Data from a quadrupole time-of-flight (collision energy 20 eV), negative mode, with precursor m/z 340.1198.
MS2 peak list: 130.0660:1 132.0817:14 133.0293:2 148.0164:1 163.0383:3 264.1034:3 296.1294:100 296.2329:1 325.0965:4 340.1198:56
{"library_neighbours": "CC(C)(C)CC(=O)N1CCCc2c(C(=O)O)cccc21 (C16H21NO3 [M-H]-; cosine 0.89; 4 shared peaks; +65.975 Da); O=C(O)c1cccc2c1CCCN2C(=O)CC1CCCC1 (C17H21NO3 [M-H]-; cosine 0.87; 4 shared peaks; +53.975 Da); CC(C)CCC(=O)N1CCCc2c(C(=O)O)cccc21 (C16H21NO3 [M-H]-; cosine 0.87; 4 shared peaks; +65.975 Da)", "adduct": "[M-H]-", "formula": "C19H19NO5", "fragments": "325.0965 C18H15NO5-, 296.1294 C18H18NO3-, 163.0383 C9H7O3-, 132.0817 C9H10N-", "rdbe": "11", "smiles": "COc1cccc(C(=O)N2CCCc3c(C(=O)O)cccc32)c1OC"}
